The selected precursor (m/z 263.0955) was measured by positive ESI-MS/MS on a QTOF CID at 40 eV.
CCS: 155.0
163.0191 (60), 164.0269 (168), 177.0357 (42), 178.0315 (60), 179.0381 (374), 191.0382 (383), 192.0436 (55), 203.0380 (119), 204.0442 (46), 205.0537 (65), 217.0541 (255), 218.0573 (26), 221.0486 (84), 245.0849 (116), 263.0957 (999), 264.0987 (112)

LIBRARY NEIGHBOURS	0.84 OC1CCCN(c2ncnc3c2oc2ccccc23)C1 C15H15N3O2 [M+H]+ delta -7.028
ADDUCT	[M+H]+
CANDIDATE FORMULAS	C12H20ClO2P (-2.7 ppm), C14H15ClN2O (+3.6 ppm), C7H9F3N8 (-7.6 ppm); 25 CHNOPSFCl formulas within 10 ppm
FORMULA	C14H15ClN2O
FRAGMENTS	217.0541 C12H10ClN2+, 191.0382 C10H8ClN2+, 179.0381 C9H8ClN2+
SMILES	c1cc(N2CCCC(O)C2)c2cccc(Cl)c2n1
